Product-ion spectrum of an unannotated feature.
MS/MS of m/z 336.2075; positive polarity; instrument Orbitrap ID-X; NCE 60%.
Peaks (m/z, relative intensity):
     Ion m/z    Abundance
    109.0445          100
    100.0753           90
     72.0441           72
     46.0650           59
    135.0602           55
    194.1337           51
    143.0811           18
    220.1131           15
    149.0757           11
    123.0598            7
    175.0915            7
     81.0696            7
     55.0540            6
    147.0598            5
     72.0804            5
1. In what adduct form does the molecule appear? [M+H]+
2. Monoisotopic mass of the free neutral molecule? 335.2009
3. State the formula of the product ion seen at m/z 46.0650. C2H8N+
4. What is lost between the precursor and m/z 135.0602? C9H19N3O2
5. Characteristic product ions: 109.0445 = fluorobenzyl
6. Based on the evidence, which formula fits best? C18H26FN3O2
7. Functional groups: amide, urea, benzene ring, piperidine, aryl fluoride
8. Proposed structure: CN(C)C(=O)CCNC(=O)N1CCC(Cc2cccc(F)c2)CC1
